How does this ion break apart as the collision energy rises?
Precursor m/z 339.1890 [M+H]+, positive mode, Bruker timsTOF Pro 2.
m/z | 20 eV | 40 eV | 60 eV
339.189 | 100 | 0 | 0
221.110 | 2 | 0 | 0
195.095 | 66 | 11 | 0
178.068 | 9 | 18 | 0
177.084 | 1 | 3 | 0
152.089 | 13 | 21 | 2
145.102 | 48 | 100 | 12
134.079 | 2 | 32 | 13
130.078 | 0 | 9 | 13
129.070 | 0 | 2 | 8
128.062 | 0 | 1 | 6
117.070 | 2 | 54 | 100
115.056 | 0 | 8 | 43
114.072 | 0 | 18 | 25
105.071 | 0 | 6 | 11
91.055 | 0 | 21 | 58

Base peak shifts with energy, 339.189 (C18H25F2N2O2+) first, then 117.070 (C6H10FO+) at the top of the ramp.
Which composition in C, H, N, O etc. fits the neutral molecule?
C18H24F2N2O2
Chemical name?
N-[1-(3-cyclopropylphenyl)ethyl]-4-(difluoromethyl)-4-hydroxypiperidine-1-carboxamide
Assigned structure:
C1CC1c1cccc(C(C)NC(=O)N2CCC(O)(C(F)F)CC2)c1
